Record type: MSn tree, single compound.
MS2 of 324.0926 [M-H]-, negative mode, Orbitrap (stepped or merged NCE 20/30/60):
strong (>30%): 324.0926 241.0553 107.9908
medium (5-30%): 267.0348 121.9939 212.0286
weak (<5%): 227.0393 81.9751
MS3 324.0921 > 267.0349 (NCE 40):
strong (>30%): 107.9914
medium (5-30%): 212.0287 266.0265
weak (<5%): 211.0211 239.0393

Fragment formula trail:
C16H14N5OS- -(C3H7N)-> C13H7N4OS-
{"formula": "C16H15N5OS", "smiles": "O=C(CNc1nc(-c2ccccn2)nc2sccc12)NC1CC1"}
